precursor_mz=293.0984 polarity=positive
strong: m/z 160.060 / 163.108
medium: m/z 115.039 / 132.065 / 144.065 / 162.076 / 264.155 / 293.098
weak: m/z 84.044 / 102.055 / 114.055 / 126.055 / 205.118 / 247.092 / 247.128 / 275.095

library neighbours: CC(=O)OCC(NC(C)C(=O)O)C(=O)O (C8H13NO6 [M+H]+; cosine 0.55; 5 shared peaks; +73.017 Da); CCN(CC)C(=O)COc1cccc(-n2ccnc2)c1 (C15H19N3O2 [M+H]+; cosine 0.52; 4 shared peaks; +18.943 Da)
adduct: [M+H]+
candidate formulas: C10H16N2O8 (+1.6 ppm), C8H18F2N2O5S (+2.3 ppm), C11H14F6O2 (+4.5 ppm); 24 CHNOPSFCl formulas within 5 ppm
formula: C10H16N2O8
instrument: Orbitrap ID-X
collision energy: NCE 20
